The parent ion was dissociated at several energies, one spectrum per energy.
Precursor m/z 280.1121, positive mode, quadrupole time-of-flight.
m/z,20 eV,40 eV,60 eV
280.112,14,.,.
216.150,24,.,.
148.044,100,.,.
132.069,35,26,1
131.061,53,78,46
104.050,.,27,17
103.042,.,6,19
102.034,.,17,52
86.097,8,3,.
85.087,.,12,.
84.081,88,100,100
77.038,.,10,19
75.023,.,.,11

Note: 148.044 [C5H10NO2S+] is the top peak at low CE, replaced by 84.081 [C5H10N+] once the energy is high.
{"adduct": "[M+H]+", "fragments": "148.044 C5H10NO2S+; 132.069 C8H8N2+; 131.061 C8H7N2+; 104.050 C7H6N+; 103.042 C7H5N+; 102.034 C7H4N+; 84.081 C5H10N+; 77.038 C6H5+", "formula": "C13H17N3O2S", "smiles": "CN(c1cccc(C#N)c1)S(=O)(=O)N1CCCCC1"}
